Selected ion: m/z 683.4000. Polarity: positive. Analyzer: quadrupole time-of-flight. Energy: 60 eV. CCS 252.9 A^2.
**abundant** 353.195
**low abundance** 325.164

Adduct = [2M+Na]+
Formula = C18H26N4O2
Fragments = 353.195 C18H26N4NaO2+
Smiles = O=C1CCCN1CC1CCCCN1C(=O)c1ccnn1C1CCC1
Name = 1-{[1-(1-cyclobutyl-1H-pyrazole-5-carbonyl)piperidin-2-yl]methyl}pyrrolidin-2-one
